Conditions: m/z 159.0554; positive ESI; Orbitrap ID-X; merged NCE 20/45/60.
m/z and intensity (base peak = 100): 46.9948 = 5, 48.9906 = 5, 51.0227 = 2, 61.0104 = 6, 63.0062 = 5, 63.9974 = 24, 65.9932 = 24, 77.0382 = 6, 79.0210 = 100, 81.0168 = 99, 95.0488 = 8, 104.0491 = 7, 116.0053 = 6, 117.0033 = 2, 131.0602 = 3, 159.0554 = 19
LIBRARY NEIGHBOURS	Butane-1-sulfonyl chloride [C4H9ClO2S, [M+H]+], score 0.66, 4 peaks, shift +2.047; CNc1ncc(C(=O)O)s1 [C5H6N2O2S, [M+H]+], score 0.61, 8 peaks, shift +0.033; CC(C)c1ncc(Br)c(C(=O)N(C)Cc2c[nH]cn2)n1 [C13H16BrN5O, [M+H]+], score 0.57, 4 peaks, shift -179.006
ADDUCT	[M+H-H2O]+
NEUTRAL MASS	176.0586
CANDIDATE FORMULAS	C9H8N2O2 (+0.6 ppm)
FORMULA	C9H8N2O2
SMILES	OC(=O)c1ncn2ccc(C)cc12
